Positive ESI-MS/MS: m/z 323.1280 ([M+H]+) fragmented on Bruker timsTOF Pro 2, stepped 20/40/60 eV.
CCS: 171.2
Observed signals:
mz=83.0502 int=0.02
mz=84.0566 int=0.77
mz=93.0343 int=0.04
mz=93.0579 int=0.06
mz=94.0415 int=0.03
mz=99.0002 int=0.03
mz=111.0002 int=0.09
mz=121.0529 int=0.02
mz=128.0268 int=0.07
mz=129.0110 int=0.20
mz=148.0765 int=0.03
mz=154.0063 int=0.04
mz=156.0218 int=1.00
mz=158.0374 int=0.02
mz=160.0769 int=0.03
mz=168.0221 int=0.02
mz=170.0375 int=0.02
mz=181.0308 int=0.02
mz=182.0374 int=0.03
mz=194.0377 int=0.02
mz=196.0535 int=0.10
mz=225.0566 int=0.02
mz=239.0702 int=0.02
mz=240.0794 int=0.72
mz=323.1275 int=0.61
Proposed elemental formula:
C15H19ClN4O2
Functional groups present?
aniline nitrogen, benzene ring, aryl chloride
Proposed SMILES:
Cn1cnnc1CNc1cc(Cl)ccc1OCC1CCCO1
